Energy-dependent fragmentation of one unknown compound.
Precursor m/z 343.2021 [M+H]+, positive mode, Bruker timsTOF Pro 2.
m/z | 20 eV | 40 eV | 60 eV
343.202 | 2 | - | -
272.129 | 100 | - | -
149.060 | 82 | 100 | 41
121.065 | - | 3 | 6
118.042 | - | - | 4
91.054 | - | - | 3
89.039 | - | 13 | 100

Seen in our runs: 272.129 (C16H18NO3+) tops the low-energy scan, 89.039 (C7H5+) tops the high-energy scan.
fragments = 272.129 C16H18NO3+, 149.060 C9H9O2+, 89.039 C7H5+
formula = C20H26N2O3
smiles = COCc1ccc(C(=O)NCC(c2ccc(C)o2)N2CCCC2)cc1
